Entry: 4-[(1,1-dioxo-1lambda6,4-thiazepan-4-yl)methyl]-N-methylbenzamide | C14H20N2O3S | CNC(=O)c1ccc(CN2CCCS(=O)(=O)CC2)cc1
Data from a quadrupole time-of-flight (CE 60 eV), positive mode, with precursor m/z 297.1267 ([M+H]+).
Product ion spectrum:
77.040 <75>
89.040 <61>
90.048 <176>
91.055 <126>
107.050 <93>
118.042 <71>
119.074 <77>
120.082 <999>
CCS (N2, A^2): 174.1
